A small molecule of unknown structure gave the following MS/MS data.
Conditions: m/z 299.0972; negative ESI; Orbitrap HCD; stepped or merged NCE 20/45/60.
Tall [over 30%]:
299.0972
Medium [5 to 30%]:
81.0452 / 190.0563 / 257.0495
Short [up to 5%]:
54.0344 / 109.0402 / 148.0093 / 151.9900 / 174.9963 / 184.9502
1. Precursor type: [M-H]-
2. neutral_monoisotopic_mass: 300.1045
3. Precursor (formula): C15H15N4OS-
4. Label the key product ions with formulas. 257.0495 C12H9N4OS-; 190.0563 C10H10N2S-; 81.0452 C4H5N2-
5. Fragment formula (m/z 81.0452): C4H5N2-
6. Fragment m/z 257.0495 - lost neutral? C3H6
7. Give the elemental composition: C15H16N4OS
8. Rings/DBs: 10
9. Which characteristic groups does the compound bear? amide; nitrile; thiophene; pyrazole
10. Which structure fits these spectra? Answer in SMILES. CC1CCc2c(sc(NC(=O)c3ccn(C)n3)c2C#N)C1
